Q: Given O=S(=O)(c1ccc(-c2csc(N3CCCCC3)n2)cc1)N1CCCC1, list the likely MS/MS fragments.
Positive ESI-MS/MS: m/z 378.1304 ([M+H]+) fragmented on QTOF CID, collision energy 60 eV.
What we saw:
m/z,Height,assignment
84.0806,2,C5H10N+
102.0465,6,
134.0187,7,
161.0294,2,C9H7NS+
162.0374,4,C9H8NS+
175.0402,5,
176.0416,4,C9H8N2S+
187.0365,3,
188.0468,16,
189.0514,9,
201.0505,3,
214.0575,2,
215.0643,11,C12H11N2S+
242.0876,4,C14H14N2S+
243.0946,7,C14H15N2S+
244.1033,100,C14H16N2S+
246.1010,7,
CCS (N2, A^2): 198.7
